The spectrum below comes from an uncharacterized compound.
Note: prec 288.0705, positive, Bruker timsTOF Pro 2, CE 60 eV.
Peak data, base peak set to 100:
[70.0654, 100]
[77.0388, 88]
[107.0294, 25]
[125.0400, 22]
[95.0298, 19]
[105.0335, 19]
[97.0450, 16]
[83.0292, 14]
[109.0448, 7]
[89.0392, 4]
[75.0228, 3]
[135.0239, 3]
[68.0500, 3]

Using [M+H]+, the arithmetic 288.0705 - 1.0073 gives 287.0632 Da for M.
Note: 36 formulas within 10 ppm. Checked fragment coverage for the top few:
C10H8F3N5O2 +0.7 ppm, 100%
C12H14FNO4S +1.6 ppm, 100%
C15H11ClFN3 +2.3 ppm, 100%
C13H10FN5S -3.0 ppm, 100%
C13H7F2N5O +4.7 ppm, 100%
Although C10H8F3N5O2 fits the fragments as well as C12H14FNO4S does, the formula is C12H14FNO4S (+1.6 ppm, RDBE 6).
Working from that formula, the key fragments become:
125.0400 C7H6FO+, loss of C5H9NO3S
107.0294 C7H4F+, loss of C5H11NO4S
105.0335 C7H5O+, loss of C5H10FNO3S; benzoyl
97.0450 C6H6F+, loss of C6H9NO4S
95.0298 C6H4F+, loss of C6H11NO4S
77.0388 C6H5+, loss of C6H10FNO4S; phenyl
70.0654 C4H8N+, loss of C8H7FO4S; pyrrolinium (proline/pyrrolidine immonium)
Best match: Cc1cc(F)c(C(=O)O)cc1S(=O)(=O)N1CCCC1 [C12H14FNO4S]
